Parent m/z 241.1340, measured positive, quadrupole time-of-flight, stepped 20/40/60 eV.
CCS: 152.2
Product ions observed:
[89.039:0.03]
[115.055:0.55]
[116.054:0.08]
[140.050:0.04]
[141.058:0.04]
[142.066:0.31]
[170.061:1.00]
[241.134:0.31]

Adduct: [M+H]+
Formula: C15H16N2O
Rdbe: 9
Groups: amide, benzene ring, pyridine, pyrrolidine
Smiles: N1(C(=O)c2cccc3ccc(C)nc23)CCCC1
Name: 2-methyl-8-(pyrrolidine-1-carbonyl)quinoline
